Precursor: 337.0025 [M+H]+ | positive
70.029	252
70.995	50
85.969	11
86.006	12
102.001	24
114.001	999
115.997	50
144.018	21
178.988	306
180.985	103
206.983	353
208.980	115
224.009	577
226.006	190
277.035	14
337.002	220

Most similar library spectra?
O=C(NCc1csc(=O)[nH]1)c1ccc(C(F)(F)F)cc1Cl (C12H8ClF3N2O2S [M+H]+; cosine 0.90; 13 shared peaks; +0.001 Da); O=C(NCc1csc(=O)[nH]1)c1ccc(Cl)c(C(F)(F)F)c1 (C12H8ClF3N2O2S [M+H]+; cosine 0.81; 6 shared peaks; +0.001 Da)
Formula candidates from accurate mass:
C12H8ClF3N2O2S (+1.5 ppm), C9H9ClF4N2O3S (-1.9 ppm), C8H11Cl2FN2O7 (+7.4 ppm), C11H5F4N2O4P (+8.7 ppm); 113 CHNOPSFCl formulas within 10 ppm
Based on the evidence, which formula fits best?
C12H8ClF3N2O2S
SMILES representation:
c1c(Cl)cc(C(F)(F)F)cc1C(=O)NCc1csc(=O)[nH]1
Which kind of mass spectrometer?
Bruker timsTOF Pro 2
Energy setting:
stepped 20/40/60 eV
CCS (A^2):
176.5
